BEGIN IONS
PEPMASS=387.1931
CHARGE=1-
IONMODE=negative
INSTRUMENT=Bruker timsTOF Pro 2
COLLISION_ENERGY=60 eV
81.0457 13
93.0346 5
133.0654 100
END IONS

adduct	[M+HCOO]-
formula	C20H26N2O3
fragments	133.0654 C9H9O-; 93.0346 C6H5O-; 81.0457 C4H5N2-
smiles	Cc1c(C(C)NC(=O)NC2CCCC3OCCC23)oc2ccccc12
